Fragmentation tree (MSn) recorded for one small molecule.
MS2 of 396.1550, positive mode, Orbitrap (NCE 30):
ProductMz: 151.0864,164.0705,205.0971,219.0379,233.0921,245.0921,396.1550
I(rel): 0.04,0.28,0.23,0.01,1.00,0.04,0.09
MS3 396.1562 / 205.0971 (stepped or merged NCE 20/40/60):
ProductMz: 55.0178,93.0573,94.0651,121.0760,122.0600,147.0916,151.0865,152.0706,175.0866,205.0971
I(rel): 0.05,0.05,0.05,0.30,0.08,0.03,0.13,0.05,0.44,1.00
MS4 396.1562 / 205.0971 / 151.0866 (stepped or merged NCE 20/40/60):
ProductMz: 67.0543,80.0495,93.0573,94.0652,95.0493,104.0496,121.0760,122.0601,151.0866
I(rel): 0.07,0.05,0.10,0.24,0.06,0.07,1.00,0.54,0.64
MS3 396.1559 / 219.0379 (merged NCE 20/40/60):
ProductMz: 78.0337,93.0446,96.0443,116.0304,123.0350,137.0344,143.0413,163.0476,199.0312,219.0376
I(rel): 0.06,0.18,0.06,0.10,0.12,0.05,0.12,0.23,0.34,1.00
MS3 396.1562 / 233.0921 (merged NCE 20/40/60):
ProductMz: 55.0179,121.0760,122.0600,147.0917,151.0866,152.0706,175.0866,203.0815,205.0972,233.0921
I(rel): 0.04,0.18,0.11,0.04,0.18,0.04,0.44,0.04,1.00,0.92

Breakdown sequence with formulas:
C21H22N3O5+, minus C10H9NO3 gives C11H13N2O2+, minus C3H2O gives C8H11N2O+
C21H22N3O5+, minus C9H9NO2 gives C12H13N2O3+
adduct: [M+H]+
formula: C21H21N3O5
smiles: O=C(Nc1cnc2c(c1)COCC2)C1CC(=O)N(c2ccc3c(c2)OCCO3)C1
name: 1-(2,3-dihydro-1,4-benzodioxin-6-yl)-5-oxo-N-{5H,7H,8H-pyrano[4,3-b]pyridin-3-yl}pyrrolidine-3-carboxamide
